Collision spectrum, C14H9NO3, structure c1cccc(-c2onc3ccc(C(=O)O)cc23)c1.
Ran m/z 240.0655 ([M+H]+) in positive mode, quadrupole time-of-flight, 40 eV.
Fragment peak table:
139.0545	21
140.0521	13
151.0547	3
166.0654	27	C12H8N+
167.0734	100	C12H9N+
194.0604	8	C13H8NO+
195.0681	22	C13H9NO+
196.0758	18	C13H10NO+
